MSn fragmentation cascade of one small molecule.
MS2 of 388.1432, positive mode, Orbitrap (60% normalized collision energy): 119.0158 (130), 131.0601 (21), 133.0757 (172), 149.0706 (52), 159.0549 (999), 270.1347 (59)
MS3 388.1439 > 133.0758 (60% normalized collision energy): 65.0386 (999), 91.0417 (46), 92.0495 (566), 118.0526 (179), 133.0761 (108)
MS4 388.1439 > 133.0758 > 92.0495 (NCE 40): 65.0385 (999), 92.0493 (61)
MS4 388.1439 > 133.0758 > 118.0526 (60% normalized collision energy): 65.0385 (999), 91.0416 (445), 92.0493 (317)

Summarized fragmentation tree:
C18H22N5O3S+ -(C10H13N3O3S)-> C8H9N2+ -(C2H3N)-> C6H6N+
C18H22N5O3S+ -(C10H13N3O3S)-> C8H9N2+ -(CH3)-> C7H6N2+
Which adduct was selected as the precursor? [M+H]+. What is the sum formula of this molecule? C18H21N5O3S. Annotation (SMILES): Cc1nn(C2CCS(=O)(=O)C2)c(C)c1NC(=O)c1ccc2c(c1)ncn2C.
